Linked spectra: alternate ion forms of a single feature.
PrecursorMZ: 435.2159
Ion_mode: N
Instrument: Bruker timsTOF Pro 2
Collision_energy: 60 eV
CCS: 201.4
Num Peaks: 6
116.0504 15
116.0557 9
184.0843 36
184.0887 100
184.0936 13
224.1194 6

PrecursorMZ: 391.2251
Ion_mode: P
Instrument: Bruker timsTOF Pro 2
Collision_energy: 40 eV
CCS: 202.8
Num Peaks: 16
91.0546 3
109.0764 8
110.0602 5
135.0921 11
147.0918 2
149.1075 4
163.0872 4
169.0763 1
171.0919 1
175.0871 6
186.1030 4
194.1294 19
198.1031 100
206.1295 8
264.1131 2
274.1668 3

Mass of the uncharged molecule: 390.2177 from 435.2159 as [M+HCOO]-, 390.2178 from 391.2251 as [M+H]+.
Give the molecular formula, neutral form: C22H26N6O
Identify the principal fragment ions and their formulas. from the [M+H]+ precursor, 206.1295 C11H16N3O+; 198.1031 C12H12N3+; 194.1294 C10H16N3O+; 135.0921 C8H11N2+; 109.0764 C6H9N2+
Structure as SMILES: Cc1c(C2C(CNc3ccnc(Cc4ccccc4)n3)CC(=O)N2C)cnn1C
Can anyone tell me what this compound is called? (4S,5R)-4-{[(2-benzylpyrimidin-4-yl)amino]methyl}-5-(1,5-dimethyl-1H-pyrazol-4-yl)-1-methylpyrrolidin-2-one
